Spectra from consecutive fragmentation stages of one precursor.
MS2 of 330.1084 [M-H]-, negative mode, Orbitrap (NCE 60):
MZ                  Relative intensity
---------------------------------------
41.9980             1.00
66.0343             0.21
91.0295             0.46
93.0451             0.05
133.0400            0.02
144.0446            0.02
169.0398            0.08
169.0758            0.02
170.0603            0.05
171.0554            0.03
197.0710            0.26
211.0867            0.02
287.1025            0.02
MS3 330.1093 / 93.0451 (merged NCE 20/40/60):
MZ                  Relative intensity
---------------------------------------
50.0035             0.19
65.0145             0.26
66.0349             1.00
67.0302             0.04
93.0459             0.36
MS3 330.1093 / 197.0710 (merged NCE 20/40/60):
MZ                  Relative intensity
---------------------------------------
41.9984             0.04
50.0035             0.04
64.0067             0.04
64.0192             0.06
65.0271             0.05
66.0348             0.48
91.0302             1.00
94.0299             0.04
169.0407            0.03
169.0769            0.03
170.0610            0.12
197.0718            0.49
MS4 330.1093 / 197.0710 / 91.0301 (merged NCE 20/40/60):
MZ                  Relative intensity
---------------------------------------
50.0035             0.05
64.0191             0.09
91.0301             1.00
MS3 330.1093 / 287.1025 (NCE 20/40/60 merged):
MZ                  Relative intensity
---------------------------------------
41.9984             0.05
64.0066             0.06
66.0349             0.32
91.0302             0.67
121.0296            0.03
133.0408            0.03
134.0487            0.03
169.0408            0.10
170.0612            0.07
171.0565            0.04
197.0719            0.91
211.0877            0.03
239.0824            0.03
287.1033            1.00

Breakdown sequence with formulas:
C16H16N3O5-, minus C11H11NO5 gives C5H5N2-
C16H16N3O5-, minus CHNO gives C15H15N2O4-
{"formula": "C16H17N3O5", "name": "N4-Benzoyl-2'-deoxycytidine", "smiles": "O=C(Nc1ccn(C2CC(O)C(CO)O2)c(=O)n1)c1ccccc1"}
